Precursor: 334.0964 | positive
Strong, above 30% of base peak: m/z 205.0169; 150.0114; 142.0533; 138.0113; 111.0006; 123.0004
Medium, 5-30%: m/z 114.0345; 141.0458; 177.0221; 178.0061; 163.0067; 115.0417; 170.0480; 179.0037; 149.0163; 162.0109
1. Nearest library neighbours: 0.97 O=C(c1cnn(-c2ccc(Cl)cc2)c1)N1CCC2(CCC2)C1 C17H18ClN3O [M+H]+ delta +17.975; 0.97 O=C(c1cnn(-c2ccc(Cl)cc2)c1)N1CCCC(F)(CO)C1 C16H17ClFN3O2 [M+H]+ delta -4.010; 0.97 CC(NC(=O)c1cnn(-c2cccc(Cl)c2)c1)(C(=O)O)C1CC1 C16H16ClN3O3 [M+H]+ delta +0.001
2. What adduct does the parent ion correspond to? [M+H]+
3. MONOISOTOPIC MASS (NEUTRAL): 333.0880
4. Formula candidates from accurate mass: C8H18Cl2FN7O2 (+2.5 ppm), C16H16ClN3O3 (+3.3 ppm), C16H16ClF4N (-4.9 ppm), C12H14F3N5OS (+6.0 ppm), C12H12FN9S (-8.8 ppm); 75 CHNOPSFCl formulas within 10 ppm
5. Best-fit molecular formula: C16H16ClN3O3
6. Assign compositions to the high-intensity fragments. 205.0169 C10H6ClN2O+, 142.0533 C9H6N2+, 111.0006 C6H4Cl+
7. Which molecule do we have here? 1-[1-(2-chlorophenyl)-1H-pyrazole-4-carbonyl]piperidine-4-carboxylic acid
8. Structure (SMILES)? O=C(O)C1CCN(C(=O)c2cnn(-c3ccccc3Cl)c2)CC1
9. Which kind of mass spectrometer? Bruker timsTOF Pro 2
10. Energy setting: 60 eV
11. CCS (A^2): 179.2
